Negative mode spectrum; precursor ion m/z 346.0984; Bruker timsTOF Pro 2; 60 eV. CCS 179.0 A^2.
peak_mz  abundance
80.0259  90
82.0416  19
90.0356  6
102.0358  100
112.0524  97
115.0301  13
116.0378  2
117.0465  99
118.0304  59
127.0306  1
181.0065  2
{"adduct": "[M-H]-", "formula": "C15H17N5O3S", "smiles": "COCc1nc2n(n1)CCCC2NS(=O)(=O)c1ccc(C#N)cc1"}
